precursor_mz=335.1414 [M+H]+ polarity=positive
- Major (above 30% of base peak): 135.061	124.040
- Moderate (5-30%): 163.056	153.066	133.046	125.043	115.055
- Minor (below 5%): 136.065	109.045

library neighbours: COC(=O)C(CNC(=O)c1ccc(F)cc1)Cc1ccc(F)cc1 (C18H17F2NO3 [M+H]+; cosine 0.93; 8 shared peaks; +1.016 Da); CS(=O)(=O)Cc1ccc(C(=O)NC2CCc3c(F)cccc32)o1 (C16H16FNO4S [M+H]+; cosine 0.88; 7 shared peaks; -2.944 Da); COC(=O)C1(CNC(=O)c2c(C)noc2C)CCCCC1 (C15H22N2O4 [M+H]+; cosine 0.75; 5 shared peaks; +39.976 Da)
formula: C17H19FN2O4
fragments: 163.056 C10H8FO+; 153.066 C7H9N2O2+; 135.061 C9H8F+; 133.046 C9H6F+; 124.040 C6H6NO2+
smiles: CCc1ocnc1C(=O)NCC(Cc1ccccc1F)C(=O)OC
instrument: Bruker timsTOF Pro 2
collision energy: 40 eV
ccs: 173.4
